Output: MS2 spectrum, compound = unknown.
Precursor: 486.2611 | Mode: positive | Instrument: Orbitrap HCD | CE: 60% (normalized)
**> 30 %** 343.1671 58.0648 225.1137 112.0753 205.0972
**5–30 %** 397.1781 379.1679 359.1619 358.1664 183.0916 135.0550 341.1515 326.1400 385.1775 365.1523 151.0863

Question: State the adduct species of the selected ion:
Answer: [M+H]+
Question: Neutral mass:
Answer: 485.2539
Question: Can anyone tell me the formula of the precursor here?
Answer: C27H32N7O2+
Question: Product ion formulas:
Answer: 397.1781 C23H21N6O+, 358.1664 C21H20N5O+, 343.1671 C20H19N6+, 341.1515 C20H17N6+, 225.1137 C13H13N4+, 205.0972 C11H13N2O2+, 183.0916 C12H11N2+, 58.0648 C3H8N+
Question: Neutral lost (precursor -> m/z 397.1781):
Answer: C4H11NO
Question: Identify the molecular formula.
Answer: C27H31N7O2
Question: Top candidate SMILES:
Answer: C=CC(=O)Nc1cc(Nc2nccc(-c3cn(C)c4ccccc34)n2)c(OC)cc1N(C)CCNC
